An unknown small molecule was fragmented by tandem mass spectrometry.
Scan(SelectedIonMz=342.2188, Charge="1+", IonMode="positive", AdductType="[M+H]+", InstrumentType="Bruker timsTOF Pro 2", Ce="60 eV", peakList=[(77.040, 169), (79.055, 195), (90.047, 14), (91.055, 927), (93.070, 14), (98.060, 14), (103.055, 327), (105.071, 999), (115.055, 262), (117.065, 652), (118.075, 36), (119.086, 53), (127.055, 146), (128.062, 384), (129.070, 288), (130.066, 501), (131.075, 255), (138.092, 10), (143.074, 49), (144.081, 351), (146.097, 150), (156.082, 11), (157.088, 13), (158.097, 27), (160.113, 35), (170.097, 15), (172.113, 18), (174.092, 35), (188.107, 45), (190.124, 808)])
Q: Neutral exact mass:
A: 341.2103
Q: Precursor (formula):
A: C20H28N3O2+
Q: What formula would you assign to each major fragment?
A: 190.124 C12H16NO+, 105.071 C8H9+, 91.055 C7H7+
Q: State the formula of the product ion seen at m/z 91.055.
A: C7H7+
Q: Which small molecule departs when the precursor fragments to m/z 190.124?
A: C8H12N2O
Q: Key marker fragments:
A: 91.055 = benzyl/tropylium, 77.040 = phenyl
Q: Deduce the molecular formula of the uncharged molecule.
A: C20H27N3O2
Q: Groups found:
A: secondary amine; tertiary amine; benzene ring; morpholine
Q: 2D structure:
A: c1ccc(C(CN2CCOCC2)NCc2noc3c2CCCC3)cc1
